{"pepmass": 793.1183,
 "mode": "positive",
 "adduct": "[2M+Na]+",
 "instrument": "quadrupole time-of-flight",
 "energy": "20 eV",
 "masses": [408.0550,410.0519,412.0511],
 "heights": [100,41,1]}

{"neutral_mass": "385.0652", "formula": "C19H16ClN3O2S", "rdbe": "13"}
